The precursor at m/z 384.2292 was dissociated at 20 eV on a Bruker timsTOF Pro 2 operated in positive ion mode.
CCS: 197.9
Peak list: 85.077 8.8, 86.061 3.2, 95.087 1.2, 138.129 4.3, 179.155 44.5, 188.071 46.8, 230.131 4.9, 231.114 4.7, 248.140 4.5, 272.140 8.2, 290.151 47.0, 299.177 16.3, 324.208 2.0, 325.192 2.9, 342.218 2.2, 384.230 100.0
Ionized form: [M+H]+. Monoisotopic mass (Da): 383.2209. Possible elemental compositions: C15H29N9OS (+0.9 ppm), C20H34NO4P (-1.6 ppm), C22H29N3O3 (+2.7 ppm), C17H35F2N3S2 (-5.5 ppm), C19H33N3O3S (-6.1 ppm); 46 CHNOPSFCl formulas within 10 ppm. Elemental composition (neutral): C22H29N3O3. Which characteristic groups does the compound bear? amide, lactam, benzene ring, piperazine. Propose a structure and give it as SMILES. CC(=O)N1CCN(C(=O)c2ccc3c(c2)NC(=O)C3(C)C)CC12CCCCC2.
